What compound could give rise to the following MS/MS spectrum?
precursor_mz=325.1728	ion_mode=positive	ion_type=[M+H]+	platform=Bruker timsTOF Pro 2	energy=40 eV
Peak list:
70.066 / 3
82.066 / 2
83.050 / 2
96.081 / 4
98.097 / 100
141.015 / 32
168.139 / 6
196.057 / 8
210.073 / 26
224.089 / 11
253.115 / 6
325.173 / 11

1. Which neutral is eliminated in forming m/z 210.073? C6H13NO
2. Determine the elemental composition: C17H22F2N2O2
3. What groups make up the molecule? amide; tertiary amine; benzene ring; piperidine; aryl fluoride
4. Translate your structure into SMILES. C(=O)(NC1CCN(CC2CCOC2)CC1)c1cc(F)cc(F)c1
5. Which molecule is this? 3,5-difluoro-N-{1-[(oxolan-3-yl)methyl]piperidin-4-yl}benzamide
